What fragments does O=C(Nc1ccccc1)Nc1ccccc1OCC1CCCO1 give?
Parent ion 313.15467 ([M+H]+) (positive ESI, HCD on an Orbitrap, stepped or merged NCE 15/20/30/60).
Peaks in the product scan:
43.01769:16[C2H3O+] 57.06962:14[C4H9+] 67.05390:20[C5H7+] 85.06440:29[C5H9O+] 94.06475:32[C6H8N+] 108.04416:2[C6H6NO+] 110.05974:4[C6H8NO+] 134.05985:5[C8H8NO+] 176.10697:7[C11H14NO+] 194.11733:100[C11H16NO2+] 313.15381:6[C18H21N2O3+]
